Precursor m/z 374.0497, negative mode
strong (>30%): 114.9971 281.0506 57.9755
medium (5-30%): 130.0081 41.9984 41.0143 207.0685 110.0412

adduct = [M+Cl]-
neutral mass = 339.0801
formula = C13H14FN5O3S
smiles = CNC(=O)NC(=O)CSc1nnc(CNc2ccc(F)cc2)o1
instrument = Orbitrap ID-X, MSn scans merged into one pseudo-MS2
collision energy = stepped or merged NCE 15/20/40/60
